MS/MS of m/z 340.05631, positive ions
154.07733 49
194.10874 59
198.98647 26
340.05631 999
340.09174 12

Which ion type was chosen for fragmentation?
[M+H]+
Best-fit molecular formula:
C13H15BrFN5
Major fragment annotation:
194.10874 C10H13FN3+, 154.07733 C7H9FN3+
Fragment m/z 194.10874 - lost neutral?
C3H3BrN2
Which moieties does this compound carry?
pyrazole, pyrimidine, aryl fluoride, aryl bromide
Structure, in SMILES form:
c1nc(CC)c(F)c(N2CC(Cn3cc(Br)cn3)C2)n1
Instrument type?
Orbitrap ID-X
Collision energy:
NCE 20%
